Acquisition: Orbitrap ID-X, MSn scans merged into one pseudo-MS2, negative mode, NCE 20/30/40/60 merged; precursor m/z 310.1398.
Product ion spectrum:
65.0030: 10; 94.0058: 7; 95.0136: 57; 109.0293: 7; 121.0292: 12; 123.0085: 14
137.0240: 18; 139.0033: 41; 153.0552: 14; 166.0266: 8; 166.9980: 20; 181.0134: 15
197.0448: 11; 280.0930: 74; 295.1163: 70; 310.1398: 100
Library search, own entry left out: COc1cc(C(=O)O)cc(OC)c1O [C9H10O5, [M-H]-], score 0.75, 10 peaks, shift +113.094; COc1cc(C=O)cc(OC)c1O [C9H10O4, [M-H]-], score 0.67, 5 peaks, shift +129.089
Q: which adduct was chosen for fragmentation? [M-H]-
What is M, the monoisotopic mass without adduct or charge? 311.1481
Which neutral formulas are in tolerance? C9H22ClN7O3 (-0.6 ppm), C14H21N3O5 (-3.4 ppm), C20H19F2N (-4.8 ppm), C14H27ClFNOS (-4.9 ppm); 13 CHNOPSFCl formulas within 5 ppm
Composition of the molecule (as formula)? C14H21N3O5
What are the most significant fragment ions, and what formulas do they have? 295.1163 C13H17N3O5-, 280.0930 C12H14N3O5-, 137.0240 C7H5O3-
What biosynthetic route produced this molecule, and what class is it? Shikimates and Phenylpropanoids > Phenolic acids (C6-C1)
Write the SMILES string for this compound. COc1cc(C(=O)OCCCCN=C(N)N)cc(OC)c1O
Known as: Leonurine
